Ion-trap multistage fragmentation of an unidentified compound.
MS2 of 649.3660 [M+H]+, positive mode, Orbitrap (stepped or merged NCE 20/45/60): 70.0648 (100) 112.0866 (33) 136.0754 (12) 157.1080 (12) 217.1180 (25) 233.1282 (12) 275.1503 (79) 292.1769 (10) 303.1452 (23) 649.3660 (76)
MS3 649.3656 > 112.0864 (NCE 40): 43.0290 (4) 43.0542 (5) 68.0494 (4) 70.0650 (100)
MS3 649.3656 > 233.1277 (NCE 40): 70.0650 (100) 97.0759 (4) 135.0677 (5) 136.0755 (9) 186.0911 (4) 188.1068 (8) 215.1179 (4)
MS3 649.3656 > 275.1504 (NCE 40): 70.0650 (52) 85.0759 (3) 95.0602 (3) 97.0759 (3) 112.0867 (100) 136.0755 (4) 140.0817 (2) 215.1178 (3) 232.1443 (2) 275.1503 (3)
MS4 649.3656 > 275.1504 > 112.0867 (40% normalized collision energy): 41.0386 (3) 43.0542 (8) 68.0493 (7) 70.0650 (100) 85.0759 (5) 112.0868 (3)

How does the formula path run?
C30H49N8O8+ -(C25H39N5O8)-> C5H10N3+
C30H49N8O8+ -(C17H32N6O6)-> C13H17N2O2+
C30H49N8O8+ -(C16H30N4O6)-> C14H19N4O2+ -(C9H9NO2)-> C5H10N3+
Question: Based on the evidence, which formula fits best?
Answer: C30H48N8O8
Question: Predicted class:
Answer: Polypeptides
Question: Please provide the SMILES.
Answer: c1cc(CC(NC(=O)C(N)CCCN=C(N)N)C(=O)NC(CC(C)C)C(=O)N2CCCC2C(=O)NC(C(=O)O)C(C)O)ccc1O
Question: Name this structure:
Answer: proctolin
